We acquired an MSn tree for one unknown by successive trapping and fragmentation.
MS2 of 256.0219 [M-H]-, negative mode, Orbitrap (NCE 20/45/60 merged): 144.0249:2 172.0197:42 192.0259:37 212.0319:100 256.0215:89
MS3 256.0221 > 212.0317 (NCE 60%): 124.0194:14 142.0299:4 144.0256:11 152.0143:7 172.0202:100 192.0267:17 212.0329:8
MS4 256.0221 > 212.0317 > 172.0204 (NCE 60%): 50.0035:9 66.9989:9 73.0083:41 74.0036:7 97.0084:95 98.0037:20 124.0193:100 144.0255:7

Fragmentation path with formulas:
C11H5F3NO3- -(CO2)-> C10H5F3NO- -(F2H2)-> C10H3FNO-
1. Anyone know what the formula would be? C11H6F3NO3
2. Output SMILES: O=C(O)c1c[nH]c2c(C(F)(F)F)cccc2c1=O
